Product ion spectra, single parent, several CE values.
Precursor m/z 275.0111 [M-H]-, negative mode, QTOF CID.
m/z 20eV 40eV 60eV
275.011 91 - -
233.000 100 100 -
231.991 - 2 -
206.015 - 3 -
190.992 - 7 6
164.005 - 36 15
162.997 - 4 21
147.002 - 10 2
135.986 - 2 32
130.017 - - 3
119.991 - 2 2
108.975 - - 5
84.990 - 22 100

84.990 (CF3O-) becomes the base peak at high energy, while 233.000 (C8H4F3N2OS-) holds that role at low energy.
1. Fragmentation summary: 233.000 C8H4F3N2OS-; 164.005 C7H4N2OS-; 162.997 C7H3N2OS-; 147.002 C7H3N2S-; 84.990 CF3O-
2. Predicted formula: C10H7F3N2O2S
3. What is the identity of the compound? N-[6-(trifluoromethoxy)-1,3-benzothiazol-2-yl]acetamide
4. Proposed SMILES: CC(=O)Nc1nc2ccc(OC(F)(F)F)cc2s1
